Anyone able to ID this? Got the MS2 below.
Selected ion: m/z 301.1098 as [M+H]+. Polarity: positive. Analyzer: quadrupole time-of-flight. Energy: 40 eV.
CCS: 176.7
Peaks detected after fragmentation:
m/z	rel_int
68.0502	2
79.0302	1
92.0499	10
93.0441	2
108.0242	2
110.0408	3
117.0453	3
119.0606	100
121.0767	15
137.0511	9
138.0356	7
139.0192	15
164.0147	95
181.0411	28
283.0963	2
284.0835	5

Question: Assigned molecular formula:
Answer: C15H13FN4O2
Question: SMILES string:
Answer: NC(=O)c1ccc(NC(=O)c2ccnc(C3CC3)n2)cc1F
